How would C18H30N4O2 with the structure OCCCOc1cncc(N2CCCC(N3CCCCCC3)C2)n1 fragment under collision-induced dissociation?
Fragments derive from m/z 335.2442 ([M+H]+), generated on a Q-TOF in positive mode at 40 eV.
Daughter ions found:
big peaks (>30%): 178.098. mid-size peaks (5-30%): 124.051	150.067	236.140. small peaks (<5%): 150.103	182.093.
Ion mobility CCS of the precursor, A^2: 177.5
